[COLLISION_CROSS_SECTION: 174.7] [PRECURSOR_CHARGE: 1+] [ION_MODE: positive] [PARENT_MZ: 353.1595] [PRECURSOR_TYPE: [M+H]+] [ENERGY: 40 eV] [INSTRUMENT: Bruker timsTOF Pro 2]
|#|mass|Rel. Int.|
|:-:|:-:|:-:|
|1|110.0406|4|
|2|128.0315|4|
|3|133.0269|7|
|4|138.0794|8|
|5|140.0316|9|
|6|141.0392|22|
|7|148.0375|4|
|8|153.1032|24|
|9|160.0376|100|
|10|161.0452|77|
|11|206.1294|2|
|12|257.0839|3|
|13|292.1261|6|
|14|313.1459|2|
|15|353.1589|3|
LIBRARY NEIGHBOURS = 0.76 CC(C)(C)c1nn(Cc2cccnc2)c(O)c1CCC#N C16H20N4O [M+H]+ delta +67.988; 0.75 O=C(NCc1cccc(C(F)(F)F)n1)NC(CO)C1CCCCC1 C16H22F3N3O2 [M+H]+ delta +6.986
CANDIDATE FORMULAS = C17H19F3N4O (+3.2 ppm), C13H24F4O6 (+3.8 ppm), C9H23F3N6O3S (+5.1 ppm), C17H25N2O4P (-8.4 ppm); 59 CHNOPSFCl formulas within 10 ppm
FORMULA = C17H19F3N4O
PRECURSOR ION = C17H20F3N4O+
FRAGMENTS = 160.0376 C7H5F3N+, 153.1032 C8H13N2O+, 138.0794 C7H10N2O+
SMILES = CC(C)(C)c1nn(Cc2cccnc2C(F)(F)F)c(O)c1CCC#N
